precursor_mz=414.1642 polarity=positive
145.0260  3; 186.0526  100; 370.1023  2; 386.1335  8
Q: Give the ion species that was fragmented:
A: [M+H]+
Q: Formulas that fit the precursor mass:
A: C12H22F3N9O2S (0.0 ppm), C20H18F3N7 (-1.6 ppm), C15H21F2N9OS (+2.8 ppm), C20H23F4N3S (+4.9 ppm); 68 CHNOPSFCl formulas within 5 ppm
Q: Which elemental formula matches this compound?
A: C20H18F3N7
Q: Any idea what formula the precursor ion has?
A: C20H19F3N7+
Q: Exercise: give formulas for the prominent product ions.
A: 386.1335 C18H15F3N7+
Q: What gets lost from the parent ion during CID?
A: C2H4 (ethylene) to 386.1335
Q: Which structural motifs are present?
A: benzene ring, pyrazole, pyrimidine, trifluoromethyl
Q: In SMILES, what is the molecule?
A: Cn1ncc(-c2nn(C)c3ncnc(N4CCC4)c23)c1-c1ccc(C(F)(F)F)cc1
Q: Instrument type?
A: Orbitrap ID-X
Q: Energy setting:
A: NCE 60
